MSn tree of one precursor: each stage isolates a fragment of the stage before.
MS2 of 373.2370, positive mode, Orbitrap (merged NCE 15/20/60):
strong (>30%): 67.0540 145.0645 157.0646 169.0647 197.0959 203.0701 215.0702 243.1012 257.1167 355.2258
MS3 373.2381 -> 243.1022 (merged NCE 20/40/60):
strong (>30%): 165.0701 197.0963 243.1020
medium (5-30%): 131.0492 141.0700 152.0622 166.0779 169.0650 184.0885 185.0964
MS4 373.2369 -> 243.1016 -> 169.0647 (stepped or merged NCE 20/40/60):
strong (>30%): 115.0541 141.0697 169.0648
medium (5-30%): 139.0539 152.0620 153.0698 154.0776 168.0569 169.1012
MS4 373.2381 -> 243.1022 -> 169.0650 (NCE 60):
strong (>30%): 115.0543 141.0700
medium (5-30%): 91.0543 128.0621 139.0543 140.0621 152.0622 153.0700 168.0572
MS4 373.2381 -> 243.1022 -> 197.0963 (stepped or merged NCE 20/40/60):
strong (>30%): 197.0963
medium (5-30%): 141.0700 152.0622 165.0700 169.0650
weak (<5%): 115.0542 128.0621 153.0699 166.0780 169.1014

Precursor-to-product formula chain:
C23H33O4+ -(C8H18O)-> C15H15O3+ -(C3H6O2)-> C12H9O+
C23H33O4+ -(C8H18O)-> C15H15O3+ -(C3H6O2)-> C12H9O+
C23H33O4+ -(C8H18O)-> C15H15O3+ -(CH2O2)-> C14H13O+
adduct	[M+H-H2O]+
formula	C23H34O5
smiles	CCCCCC(O)CCC1C(O)CC2Cc3c(cccc3OCC(=O)O)CC21
name	Treprostinil
